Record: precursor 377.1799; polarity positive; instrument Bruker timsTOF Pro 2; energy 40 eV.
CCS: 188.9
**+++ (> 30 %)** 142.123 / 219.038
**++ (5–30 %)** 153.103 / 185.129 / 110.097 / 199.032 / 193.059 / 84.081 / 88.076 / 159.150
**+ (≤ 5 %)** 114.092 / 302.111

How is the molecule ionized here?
[M+H]+
Suggest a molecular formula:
C16H23F3N4O3
What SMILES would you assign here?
COCCN1CCC(NC(=O)Nc2cnc(C(F)(F)F)cc2OC)CC1
